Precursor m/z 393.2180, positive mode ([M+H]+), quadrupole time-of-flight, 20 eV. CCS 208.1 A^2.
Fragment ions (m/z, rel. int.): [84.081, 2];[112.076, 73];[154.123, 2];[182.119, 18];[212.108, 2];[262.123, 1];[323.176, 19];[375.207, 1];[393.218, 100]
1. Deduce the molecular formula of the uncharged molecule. C24H28N2O3
2. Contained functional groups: amide; benzene ring; piperidine
3. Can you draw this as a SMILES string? CC(C)C(=O)N1CCC(C(=O)Nc2cccc(-c3ccc4c(c3)CCO4)c2)CC1
